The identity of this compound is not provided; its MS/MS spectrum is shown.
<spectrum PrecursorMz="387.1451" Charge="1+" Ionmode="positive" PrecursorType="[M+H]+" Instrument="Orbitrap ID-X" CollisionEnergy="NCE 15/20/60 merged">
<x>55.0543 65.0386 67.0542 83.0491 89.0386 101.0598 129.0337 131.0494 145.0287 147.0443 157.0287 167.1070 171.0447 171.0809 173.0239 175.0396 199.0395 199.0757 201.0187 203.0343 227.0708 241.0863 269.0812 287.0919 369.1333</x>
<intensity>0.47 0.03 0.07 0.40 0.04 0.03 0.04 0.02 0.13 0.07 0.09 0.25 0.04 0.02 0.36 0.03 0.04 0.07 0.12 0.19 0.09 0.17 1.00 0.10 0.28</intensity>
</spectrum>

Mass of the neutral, [M+H]+ basis: 387.1451 - 1.0073 = 386.1378 Da
The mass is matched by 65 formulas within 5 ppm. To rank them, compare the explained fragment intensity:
C21H22O7 +3.3 ppm, 100%
C19H19FN4O4 -3.1 ppm, 91%
C12H24FN4O7P +3.0 ppm, 86%
C15H24ClN6O2P -2.2 ppm, 83%
Anyone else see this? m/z 369.1333 fits C21H21O6+ from C21H22O7 but nothing from C19H19FN4O4.
Chosen: C21H22O7. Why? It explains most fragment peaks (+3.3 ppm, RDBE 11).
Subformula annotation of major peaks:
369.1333 C21H21O6+, loss of water (H2O)
269.0812 C16H13O4+, loss of C5H10O3
241.0863 C15H13O3+, loss of C6H10O4
203.0343 C11H7O4+, loss of C10H16O3
201.0187 C11H5O4+, loss of C10H18O3
173.0239 C10H5O3+, loss of C11H18O4
167.1070 C10H15O2+, loss of C11H8O5
83.0491 C5H7O+, loss of C16H16O6
55.0543 C4H7+, loss of C17H16O7
Class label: Furanocoumarins
Taken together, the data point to Tomasin (C21H22O7; CC=C(C)C(=O)OC(COc1c2occc2cc2ccc(=O)oc12)C(C)(C)O).
